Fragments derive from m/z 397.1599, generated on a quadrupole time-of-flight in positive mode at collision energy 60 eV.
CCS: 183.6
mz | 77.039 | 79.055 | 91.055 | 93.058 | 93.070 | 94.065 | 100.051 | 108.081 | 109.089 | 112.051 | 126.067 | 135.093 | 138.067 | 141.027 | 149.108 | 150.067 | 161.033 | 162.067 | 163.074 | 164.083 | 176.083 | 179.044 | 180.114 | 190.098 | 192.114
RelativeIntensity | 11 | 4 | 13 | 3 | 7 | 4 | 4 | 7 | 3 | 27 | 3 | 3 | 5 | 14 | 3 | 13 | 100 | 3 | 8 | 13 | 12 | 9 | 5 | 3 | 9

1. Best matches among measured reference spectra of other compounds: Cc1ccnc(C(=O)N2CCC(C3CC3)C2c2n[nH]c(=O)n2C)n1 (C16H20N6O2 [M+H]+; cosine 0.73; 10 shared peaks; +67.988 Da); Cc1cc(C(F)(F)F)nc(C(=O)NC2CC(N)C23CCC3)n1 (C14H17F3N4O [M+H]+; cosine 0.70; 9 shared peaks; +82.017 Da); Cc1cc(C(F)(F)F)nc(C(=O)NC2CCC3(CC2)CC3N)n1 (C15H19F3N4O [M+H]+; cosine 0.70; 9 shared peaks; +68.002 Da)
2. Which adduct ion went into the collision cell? [M+H]+
3. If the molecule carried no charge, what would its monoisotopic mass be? 396.1522
4. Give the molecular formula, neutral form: C17H19F3N6O2
5. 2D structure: Cc1cc(C(F)(F)F)nc(C(=O)N2CCC(C3CC3)C2c2n[nH]c(=O)n2C)n1
